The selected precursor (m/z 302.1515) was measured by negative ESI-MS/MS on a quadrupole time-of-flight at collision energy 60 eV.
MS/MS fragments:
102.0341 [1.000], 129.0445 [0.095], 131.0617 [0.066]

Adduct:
[M+HCOO]-
So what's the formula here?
C15H19N3O
For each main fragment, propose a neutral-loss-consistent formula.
131.0617 C8H7N2-, 129.0445 C8H5N2-, 102.0341 C7H4N-
DBE:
8
Write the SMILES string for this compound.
C=CCC(CC)NC(=O)NCc1cccc(C#N)c1
